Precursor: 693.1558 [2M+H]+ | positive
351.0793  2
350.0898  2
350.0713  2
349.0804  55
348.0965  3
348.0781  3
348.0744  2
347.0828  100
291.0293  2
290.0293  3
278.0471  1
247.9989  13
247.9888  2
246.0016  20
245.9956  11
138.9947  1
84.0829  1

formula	C14H19ClN2O4S
precursor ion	C28H39Cl2N4O8S2+
name	4-chloro-N,N-dimethyl-3-(2-methylmorpholine-4-carbonyl)benzene-1-sulfonamide
smiles	CC1CN(C(=O)c2cc(S(=O)(=O)N(C)C)ccc2Cl)CCO1
instrument	Bruker timsTOF Pro 2
collision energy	40 eV
ccs	240.5
